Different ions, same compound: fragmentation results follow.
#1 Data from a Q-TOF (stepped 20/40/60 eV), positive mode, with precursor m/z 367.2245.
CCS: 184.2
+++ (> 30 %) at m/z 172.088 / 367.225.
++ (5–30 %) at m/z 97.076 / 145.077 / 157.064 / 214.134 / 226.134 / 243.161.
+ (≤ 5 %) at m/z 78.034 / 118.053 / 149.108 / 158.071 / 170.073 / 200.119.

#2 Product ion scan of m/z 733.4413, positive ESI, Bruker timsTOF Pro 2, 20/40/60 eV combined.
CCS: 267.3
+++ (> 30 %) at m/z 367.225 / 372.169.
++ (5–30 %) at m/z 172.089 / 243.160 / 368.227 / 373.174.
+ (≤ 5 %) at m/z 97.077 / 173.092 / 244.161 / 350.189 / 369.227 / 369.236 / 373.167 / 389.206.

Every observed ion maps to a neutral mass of 366.2172 from 367.2245 as [M+H]+; 366.2170 from 733.4413 as [2M+H]+.
formula: C20H26N6O
fragments: from the [2M+H]+ precursor, 367.225 C20H27N6O+, 243.160 C14H19N4+, 172.089 C10H10N3+
smiles: CC1(C)Cc2c(cnn2-c2ccccn2)CN(C(=O)C(N)CCCC#N)C1
